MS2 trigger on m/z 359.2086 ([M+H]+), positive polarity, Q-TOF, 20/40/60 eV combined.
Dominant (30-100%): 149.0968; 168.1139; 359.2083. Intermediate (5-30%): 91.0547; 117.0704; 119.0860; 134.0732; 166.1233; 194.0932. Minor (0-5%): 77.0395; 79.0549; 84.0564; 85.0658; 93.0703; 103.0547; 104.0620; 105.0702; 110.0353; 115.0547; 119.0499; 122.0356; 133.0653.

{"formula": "C19H26N4O3", "fragments": "194.0932 C9H12N3O2+, 168.1139 C8H14N3O+, 149.0968 C10H13O+, 119.0860 C9H11+, 91.0547 C7H7+", "diagnostic_ions": "91.0547 = benzyl/tropylium", "groups": "methoxy, urea, benzene ring, pyrazole", "smiles": "COc1ccc(C)cc1CCNC(=O)Nc1cnn(CC2CCCO2)c1"}
